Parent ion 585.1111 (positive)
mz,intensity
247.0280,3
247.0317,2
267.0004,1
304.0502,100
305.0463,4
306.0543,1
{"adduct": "[2M+Na]+", "neutral_mass": "281.0612", "formula": "C12H9F2N3O3", "groups": "carboxylic acid, amide, benzene ring, pyrazole, aryl fluoride", "smiles": "O=C(O)CNC(=O)c1ccn(-c2c(F)cccc2F)n1", "instrument": "Bruker timsTOF Pro 2", "collision_energy": "20/40/60 eV combined", "ccs": "223.4"}
